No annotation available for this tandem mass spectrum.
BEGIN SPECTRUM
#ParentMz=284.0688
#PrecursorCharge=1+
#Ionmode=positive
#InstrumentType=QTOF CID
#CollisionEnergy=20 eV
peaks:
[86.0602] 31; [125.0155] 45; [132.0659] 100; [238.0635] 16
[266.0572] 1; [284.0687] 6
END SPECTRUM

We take [M+H]+, so the intact neutral weighs 284.0688 - 1.0073 = 283.0615 Da.
Mass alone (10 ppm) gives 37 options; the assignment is C13H14ClNO4, error +1.4 ppm, RDBE 7.
Peak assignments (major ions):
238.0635 C12H13ClNO2+, loss of formic acid (or H2O + CO) (CH2O2)
132.0659 C5H10NO3+, loss of C8H5ClO
125.0155 C7H6Cl+, loss of C6H9NO4; chlorobenzyl
86.0602 C4H8NO+, loss of C9H7ClO3
Portions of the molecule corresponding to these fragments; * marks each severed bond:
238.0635 *C1COCCN1C(=O)Cc1cccc(Cl)c1
132.0659 *N1CCOCC1C(=O)O
125.0155 *Cc1cccc(Cl)c1
86.0602 *C1COCCN1*
What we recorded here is 4-[2-(3-chlorophenyl)acetyl]morpholine-3-carboxylic acid, with formula C13H14ClNO4 and SMILES O=C(O)C1COCCN1C(=O)Cc1cccc(Cl)c1.
